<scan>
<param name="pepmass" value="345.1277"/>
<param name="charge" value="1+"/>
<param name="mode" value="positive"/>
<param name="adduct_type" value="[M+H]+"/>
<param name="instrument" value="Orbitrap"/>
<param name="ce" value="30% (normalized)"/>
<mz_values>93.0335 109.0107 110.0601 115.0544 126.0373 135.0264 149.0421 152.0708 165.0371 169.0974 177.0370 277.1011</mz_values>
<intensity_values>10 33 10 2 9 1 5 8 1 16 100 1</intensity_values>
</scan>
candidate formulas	C15H21FN2O4S (-0.5 ppm), C8H16ClF3N10 (+1.2 ppm), C18H20N2O3S (+2.8 ppm), C15H19ClF2N4O (-3.3 ppm), C16H22F2N2S2 (+3.4 ppm); 40 CHNOPSFCl formulas within 5 ppm
formula	C18H20N2O3S
precursor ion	C18H21N2O3S+
fragments	177.0370 C10H9OS+; 169.0974 C8H13N2O2+; 109.0107 C6H5S+
smiles	Cc1noc(C)c1CCC(=O)NCC(c1ccsc1)c1ccco1
